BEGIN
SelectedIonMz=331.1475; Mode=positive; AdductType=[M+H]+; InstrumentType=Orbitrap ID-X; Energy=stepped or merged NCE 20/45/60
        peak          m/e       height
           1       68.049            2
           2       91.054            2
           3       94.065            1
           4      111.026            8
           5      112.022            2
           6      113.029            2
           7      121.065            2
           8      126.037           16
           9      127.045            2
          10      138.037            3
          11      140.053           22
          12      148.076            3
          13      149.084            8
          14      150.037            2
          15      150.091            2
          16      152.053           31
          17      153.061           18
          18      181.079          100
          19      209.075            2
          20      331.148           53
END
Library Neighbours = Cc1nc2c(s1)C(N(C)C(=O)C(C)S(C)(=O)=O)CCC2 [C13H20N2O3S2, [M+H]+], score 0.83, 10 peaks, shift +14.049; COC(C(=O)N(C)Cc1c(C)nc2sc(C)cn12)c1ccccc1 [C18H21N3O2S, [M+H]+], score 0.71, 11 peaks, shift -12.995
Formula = C18H22N2O2S
Fragments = 181.079 C9H13N2S+, 153.061 C8H11NS+, 152.053 C8H10NS+, 149.084 C9H11NO+, 140.053 C7H10NS+, 126.037 C6H8NS+, 111.026 C6H7S+
Smiles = Cc1cccc(OCC(=O)N(C)C2CCCc3nc(C)sc32)c1
